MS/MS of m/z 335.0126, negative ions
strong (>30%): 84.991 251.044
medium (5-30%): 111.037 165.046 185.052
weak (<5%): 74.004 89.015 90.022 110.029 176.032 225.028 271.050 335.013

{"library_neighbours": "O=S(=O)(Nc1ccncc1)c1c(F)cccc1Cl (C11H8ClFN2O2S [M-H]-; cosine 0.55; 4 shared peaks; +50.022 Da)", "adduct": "[M-H]-", "formula": "C12H8F4N2O3S", "smiles": "O=S(=O)(Nc1ncccc1F)c1cccc(OC(F)(F)F)c1", "name": "N-(3-fluoropyridin-2-yl)-3-(trifluoromethoxy)benzene-1-sulfonamide", "instrument": "Bruker timsTOF Pro 2", "collision_energy": "40 eV", "ccs": "163.1"}
